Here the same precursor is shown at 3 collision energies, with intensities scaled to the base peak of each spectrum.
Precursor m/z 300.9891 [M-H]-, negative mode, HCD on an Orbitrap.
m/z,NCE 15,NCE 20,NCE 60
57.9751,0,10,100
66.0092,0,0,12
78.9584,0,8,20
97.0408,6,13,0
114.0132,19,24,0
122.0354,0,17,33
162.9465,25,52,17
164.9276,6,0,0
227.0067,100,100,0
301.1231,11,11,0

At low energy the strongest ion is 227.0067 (C7H7N4OS2-), but at high energy 57.9751 (CNS-) outgrows it.
- Suggest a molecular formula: C9H10N4O2S3
- Can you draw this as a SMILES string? CSc1nsc(SCC(=O)Nc2cc(C)on2)n1
- Compound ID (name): Acetamide, N-(5-methyl-3-isoxazolyl)-2-[[3-(methylthio)-1,2,4-thiadiazol-5-yl]thio]-
